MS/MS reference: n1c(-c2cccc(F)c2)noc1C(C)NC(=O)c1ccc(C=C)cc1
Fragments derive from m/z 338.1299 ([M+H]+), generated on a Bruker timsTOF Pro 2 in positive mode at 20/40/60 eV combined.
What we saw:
77.0387 17
103.0547 39
131.0497 100
